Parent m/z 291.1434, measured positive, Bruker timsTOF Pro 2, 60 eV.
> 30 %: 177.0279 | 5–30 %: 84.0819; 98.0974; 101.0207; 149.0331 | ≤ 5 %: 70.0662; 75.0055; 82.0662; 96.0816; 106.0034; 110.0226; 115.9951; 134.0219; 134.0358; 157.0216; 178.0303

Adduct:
[M+H]+
Give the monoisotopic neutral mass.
290.1354
PRECURSOR_FORMULA:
C12H18F3N4O+
If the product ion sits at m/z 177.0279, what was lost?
C6H14N2
Provide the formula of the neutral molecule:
C12H17F3N4O
Can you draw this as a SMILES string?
CN1CCCC1CNC(=O)c1cn(C)nc1C(F)(F)F
